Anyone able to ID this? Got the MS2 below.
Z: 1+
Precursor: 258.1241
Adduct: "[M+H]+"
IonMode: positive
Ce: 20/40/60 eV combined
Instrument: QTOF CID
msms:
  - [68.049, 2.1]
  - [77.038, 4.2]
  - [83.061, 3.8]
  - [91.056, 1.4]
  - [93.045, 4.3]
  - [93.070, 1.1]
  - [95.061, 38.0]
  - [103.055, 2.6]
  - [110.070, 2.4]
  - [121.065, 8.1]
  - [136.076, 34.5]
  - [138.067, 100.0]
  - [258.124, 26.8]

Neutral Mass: 257.1164
Precursor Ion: C14H16N3O2+
Fragments: 138.067 C6H8N3O+, 136.076 C8H10NO+, 95.061 C5H7N2+
Formula: C14H15N3O2
Rdbe: 9
Smiles: Cc1cnc(C(=O)NC2CCCc3occc32)cn1
